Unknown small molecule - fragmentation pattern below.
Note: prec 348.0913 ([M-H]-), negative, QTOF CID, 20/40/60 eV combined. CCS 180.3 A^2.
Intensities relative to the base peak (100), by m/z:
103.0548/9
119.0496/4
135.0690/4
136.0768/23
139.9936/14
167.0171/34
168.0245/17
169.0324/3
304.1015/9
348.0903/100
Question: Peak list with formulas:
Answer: 304.1015 C16H18NO3S-; 168.0245 C8H8O2S-; 167.0171 C8H7O2S-; 139.9936 C6H4O2S-; 136.0768 C8H10NO-; 135.0690 C8H9NO-; 119.0496 C8H7O-; 103.0548 C8H7-
Question: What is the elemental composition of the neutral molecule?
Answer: C17H19NO5S
Question: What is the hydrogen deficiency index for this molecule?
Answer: 9
Question: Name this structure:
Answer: 3-(4-{[3-(methoxymethyl)phenyl]sulfamoyl}phenyl)propanoic acid
Question: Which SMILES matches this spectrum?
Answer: c1ccc(COC)cc1NS(=O)(=O)c1ccc(CCC(=O)O)cc1
